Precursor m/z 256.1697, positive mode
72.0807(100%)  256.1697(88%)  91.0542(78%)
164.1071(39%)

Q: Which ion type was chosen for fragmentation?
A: [M]+
Q: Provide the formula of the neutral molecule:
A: C17H22NO+
Q: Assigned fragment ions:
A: 164.1071 C10H14NO+, 91.0542 C7H7+, 72.0807 C4H10N+
Q: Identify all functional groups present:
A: quaternary ammonium; benzene ring
Q: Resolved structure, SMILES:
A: C[N+](C)(CCOc1ccccc1)Cc1ccccc1
Q: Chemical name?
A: Bephenium
Q: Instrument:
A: Orbitrap ID-X
Q: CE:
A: NCE 20%
